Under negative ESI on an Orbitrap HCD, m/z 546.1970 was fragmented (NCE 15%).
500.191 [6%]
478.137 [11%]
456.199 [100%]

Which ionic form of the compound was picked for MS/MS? [M+HCOO]-
Based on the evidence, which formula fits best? C25H26F3N5O3
Which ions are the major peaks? 500.191 C25H25F3N5O3-
What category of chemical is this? Benzene and substituted derivatives / Anilides
Candidate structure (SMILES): c1cc(NC(=O)c2ccc(C(F)(F)F)cc2)ccc1Cc1nc(N(C)C)c(CC(=O)O)c(N(C)C)n1
